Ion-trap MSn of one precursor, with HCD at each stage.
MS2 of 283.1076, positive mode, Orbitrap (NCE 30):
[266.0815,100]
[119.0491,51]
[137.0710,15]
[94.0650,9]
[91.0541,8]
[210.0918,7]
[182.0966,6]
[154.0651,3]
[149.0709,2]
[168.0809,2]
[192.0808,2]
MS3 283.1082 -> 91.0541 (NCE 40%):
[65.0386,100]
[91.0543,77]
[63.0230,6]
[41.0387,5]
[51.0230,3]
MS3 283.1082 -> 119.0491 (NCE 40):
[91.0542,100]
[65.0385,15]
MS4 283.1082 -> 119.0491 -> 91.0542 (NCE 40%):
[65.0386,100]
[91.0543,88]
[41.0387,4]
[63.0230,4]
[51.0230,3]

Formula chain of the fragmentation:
C16H15N2O3+ -(C9H8N2O3)-> C7H7+
C16H15N2O3+ -(C8H8N2O2)-> C8H7O+ -(CO)-> C7H7+
Selected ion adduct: [M+H]+. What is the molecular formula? C16H14N2O3. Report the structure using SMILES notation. NC(=O)c1cccc(NC(=O)C2COc3ccccc32)c1.
